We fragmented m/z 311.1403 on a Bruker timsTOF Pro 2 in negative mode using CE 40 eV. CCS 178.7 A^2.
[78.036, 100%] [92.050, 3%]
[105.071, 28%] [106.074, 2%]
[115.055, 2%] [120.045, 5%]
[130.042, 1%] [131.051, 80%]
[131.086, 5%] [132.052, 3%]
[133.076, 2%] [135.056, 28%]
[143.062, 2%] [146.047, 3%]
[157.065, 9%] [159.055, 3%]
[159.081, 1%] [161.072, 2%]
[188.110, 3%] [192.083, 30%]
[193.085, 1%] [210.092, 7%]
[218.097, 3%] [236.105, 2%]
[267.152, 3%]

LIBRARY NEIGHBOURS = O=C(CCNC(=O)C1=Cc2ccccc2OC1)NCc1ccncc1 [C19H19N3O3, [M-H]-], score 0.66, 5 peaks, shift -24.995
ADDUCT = [M-H]-
CANDIDATE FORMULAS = C18H20N2O3 (+0.6 ppm), C11H26ClN4O2P (-2.0 ppm), C13H21ClN6O (+3.3 ppm); 38 CHNOPSFCl formulas within 10 ppm
FORMULA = C18H20N2O3
FRAGMENTS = 135.056 C7H7N2O-, 105.071 C8H9-, 78.036 C5H4N-
SMILES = Cc1ccccc1CC(C)N(C)C(=O)c1ccnc(C(=O)O)c1
NAME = 4-{methyl[1-(2-methylphenyl)propan-2-yl]carbamoyl}pyridine-2-carboxylic acid
